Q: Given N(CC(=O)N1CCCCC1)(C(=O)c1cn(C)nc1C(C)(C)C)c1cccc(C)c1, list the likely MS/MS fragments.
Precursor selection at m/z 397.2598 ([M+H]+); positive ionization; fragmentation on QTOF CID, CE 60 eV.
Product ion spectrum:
+++ [over 30%]: [123.056 165.103 [C9H13N2O+]]
++ [5 to 30%]: [95.061 106.066 [C7H8N+] 109.040 [C5H5N2O+] 121.077 [C7H9N2+] 122.084 [C7H10N2+] 137.072 [C7H9N2O+] 147.092 [C9H11N2+] 150.080 [C8H10N2O+]]
+ [up to 5%]: [132.069 [C8H8N2+] 137.108 [C8H13N2+]]
